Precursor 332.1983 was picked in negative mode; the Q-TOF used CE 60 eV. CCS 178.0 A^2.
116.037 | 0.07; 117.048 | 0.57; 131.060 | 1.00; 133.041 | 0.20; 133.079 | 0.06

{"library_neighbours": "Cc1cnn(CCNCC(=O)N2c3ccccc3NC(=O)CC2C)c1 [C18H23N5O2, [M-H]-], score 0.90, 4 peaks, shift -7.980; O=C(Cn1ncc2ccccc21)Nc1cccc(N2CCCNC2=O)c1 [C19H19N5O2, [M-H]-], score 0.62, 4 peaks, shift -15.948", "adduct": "[M-H]-", "neutral_mass": "333.2052", "candidate_formulas": "C18H27N3O3 (+1.0 ppm), C12H28N7O2P (+4.1 ppm), C16H24FN7 (-6.4 ppm), C16H26F3N3O (+8.3 ppm), C13H25F2N7O (-9.9 ppm); 17 CHNOPSFCl formulas within 10 ppm", "formula": "C18H27N3O3", "fragments": "133.079 C8H9N2-, 133.041 C7H5N2O-, 117.048 C7H5N2-", "smiles": "O=C1CC(C)N(C(=O)CN(CCO)CCCC)c2ccccc2N1"}
